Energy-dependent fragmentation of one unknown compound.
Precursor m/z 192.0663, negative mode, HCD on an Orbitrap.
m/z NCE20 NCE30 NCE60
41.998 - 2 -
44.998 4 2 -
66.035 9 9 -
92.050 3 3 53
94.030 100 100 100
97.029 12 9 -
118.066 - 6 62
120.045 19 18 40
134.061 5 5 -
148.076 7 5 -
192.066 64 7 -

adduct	[M-H]-
formula	C10H11NO3
smiles	O=C(O)c1ccnc(C2CCCO2)c1
name	2-(Oxolan-2-yl)pyridine-4-carboxylic acid
